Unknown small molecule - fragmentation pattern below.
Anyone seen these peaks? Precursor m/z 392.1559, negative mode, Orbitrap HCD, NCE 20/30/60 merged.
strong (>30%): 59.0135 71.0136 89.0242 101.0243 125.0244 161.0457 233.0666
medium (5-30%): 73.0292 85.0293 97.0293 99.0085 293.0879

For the [M-H]- case the neutral comes to 392.1559 + 1.0073 = 393.1632 Da.
Mass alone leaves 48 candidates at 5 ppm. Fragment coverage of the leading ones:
C16H27NO10 -0.8 ppm, 100%
C12H23F4N5O5 -0.9 ppm, 93%
C11H24N9O5P -1.6 ppm, 100%
C15H22F3N5O4 +2.0 ppm, 100%
C17H31NO5S2 -3.0 ppm, 91%
Rather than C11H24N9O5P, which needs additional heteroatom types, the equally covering C16H27NO10 is selected (-0.8 ppm, RDBE 4).
Which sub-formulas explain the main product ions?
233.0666 C9H13O7-, loss of C7H13NO3
161.0457 C6H9O5-, loss of C10H17NO5
125.0244 C6H5O3-, loss of C10H21NO7
101.0243 C4H5O3-, loss of C12H21NO7
89.0242 C3H5O3-, loss of C13H21NO7
71.0136 C3H3O2-, loss of C13H23NO8
59.0135 C2H3O2-, loss of C14H23NO8; acetate or sugar cross-ring ion
Fragment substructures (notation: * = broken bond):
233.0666 *C(O)C(O)C(*)COC1OCC(O)(CO)C1O
161.0457 *COC1OCC(O)(CO)C1O
101.0243 *C1OCC(*)(O)C1O
71.0136 *CC(*)(O)CO
Match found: C16H27NO10 / CC(C)C(C#N)OC1OC(COC2OCC(O)(CO)C2O)C(O)C(O)C1O
